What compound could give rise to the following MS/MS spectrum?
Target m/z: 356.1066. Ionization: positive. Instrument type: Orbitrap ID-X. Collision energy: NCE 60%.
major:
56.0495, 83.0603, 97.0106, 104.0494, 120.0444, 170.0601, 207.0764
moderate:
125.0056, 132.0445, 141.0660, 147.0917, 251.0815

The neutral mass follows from [M+H]+ as 356.1066 - 1.0073 = 355.0993 Da.
5 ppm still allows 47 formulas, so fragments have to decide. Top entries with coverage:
C9H19FN7O3PS +0.4 ppm, 100%
C18H17N3O3S +0.7 ppm, 100%
C13H20F3N3OS2 -1.9 ppm, 87%
C15H18FN3O4S -2.5 ppm, 96%
C12H18N7O2PS +3.6 ppm, 90%
Rather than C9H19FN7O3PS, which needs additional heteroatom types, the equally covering C18H17N3O3S is selected (+0.7 ppm, RDBE 12).
Assigned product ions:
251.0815 C15H11N2O2+, loss of C3H7NOS
170.0601 C11H8NO+, loss of C7H10N2O2S
147.0917 C9H11N2+, loss of C9H7NO3S
125.0056 C6H5OS+, loss of C12H13N3O2
120.0444 C7H6NO+, loss of C11H12N2O2S
97.0106 C5H5S+, loss of C13H13N3O3
83.0603 C4H7N2+, loss of C14H11NO3S
Cleavage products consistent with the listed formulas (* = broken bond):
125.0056 *CSC(*)c1ccco1
Compound: C1SC(c2ccco2)N(c2c(C)n(C)n(-c3ccccc3)c2=O)C1=O; Formula: C18H17N3O3S
WARNING: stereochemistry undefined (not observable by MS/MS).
